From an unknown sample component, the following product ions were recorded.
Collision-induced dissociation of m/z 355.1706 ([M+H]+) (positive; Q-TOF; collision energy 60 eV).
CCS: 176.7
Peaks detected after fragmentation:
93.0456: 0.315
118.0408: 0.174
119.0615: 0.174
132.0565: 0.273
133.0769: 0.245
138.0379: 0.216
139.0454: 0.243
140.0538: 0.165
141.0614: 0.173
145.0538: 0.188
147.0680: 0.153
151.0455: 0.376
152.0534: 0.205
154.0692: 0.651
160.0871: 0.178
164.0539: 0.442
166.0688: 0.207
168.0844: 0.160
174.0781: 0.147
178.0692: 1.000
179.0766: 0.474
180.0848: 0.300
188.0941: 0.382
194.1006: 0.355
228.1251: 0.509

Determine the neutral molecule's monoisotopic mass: 354.1627. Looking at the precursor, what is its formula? C18H23N6S+. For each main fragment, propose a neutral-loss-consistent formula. 228.1251 C12H14N5+; 178.0692 C10H12NS+; 154.0692 C8H12NS+. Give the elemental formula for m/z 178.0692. C10H12NS+. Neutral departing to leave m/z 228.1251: C6H9NS. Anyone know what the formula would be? C18H22N6S. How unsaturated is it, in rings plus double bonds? 11. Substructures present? aniline nitrogen; piperidine; pyrazole; thiazole. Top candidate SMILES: CC(C)c1csc(C2CCCN(c3cncc(-n4cccn4)n3)C2)n1. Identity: 2-{3-[4-(propan-2-yl)-1,3-thiazol-2-yl]piperidin-1-yl}-6-(1H-pyrazol-1-yl)pyrazine.
